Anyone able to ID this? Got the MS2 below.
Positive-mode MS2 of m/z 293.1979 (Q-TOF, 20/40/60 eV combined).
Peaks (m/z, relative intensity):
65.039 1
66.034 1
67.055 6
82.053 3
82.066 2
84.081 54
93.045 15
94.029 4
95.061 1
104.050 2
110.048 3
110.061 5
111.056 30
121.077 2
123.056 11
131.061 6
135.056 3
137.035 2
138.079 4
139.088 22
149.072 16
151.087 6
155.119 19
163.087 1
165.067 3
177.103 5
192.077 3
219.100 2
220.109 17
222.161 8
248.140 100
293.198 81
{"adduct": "[M+H]+", "formula": "C15H24N4O2", "smiles": "CCNC(=O)N1CCC(Nc2cccc(OCC)n2)CC1"}
